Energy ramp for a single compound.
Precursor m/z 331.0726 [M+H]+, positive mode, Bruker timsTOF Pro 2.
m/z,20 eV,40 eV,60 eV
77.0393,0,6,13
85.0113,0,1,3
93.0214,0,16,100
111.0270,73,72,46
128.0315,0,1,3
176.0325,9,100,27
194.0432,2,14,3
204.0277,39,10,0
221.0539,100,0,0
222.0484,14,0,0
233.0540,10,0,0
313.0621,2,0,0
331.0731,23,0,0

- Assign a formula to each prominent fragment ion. 176.0325 C7H5F3NO+, 93.0214 C5H3NO+
- Composition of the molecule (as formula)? C14H13F3N2O2S
- Putative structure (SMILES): O=C(NCCc1cccs1)c1cccc(OCC(F)(F)F)n1
